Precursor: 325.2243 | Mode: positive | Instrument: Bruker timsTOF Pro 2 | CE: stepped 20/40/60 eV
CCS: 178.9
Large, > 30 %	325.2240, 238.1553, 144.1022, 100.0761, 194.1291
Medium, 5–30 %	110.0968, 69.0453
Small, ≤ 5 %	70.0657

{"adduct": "[M+H]+", "neutral_mass": "324.2161", "fragments": "238.1553 C12H20N3O2+; 144.1022 C7H14NO2+; 100.0761 C5H10NO+", "diagnostic_ions": "100.0761 = methylene-morpholinium", "formula": "C16H28N4O3", "groups": "alcohol; tertiary amine; piperidine; morpholine", "smiles": "Cc1noc(C2(C)CCN(CC(O)CN3CCOCC3)CC2)n1"}
